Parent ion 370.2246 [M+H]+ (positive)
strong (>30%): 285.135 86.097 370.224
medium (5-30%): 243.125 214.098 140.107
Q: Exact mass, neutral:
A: 369.2165
Q: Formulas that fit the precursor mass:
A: C14H33Cl2N7 (-0.3 ppm), C20H27N5O2 (+2.3 ppm), C20H35NOS2 (+3.6 ppm), C25H27N3 (-8.6 ppm), C20H32FNO2S (+9.6 ppm); 34 CHNOPSFCl formulas within 10 ppm
Q: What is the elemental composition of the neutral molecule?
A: C20H27N5O2
Q: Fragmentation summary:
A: 285.135 C15H17N4O2+; 243.125 C13H15N4O+; 214.098 C12H12N3O+; 140.107 C8H14NO+; 86.097 C5H12N+
Q: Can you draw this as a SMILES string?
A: c1c(C)ccc(-n2nc(C)c(C(=O)NCCC(=O)N3CCCCC3)n2)c1C
Q: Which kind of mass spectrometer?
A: Bruker timsTOF Pro 2
Q: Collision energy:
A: 20 eV
Q: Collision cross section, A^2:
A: 202.8
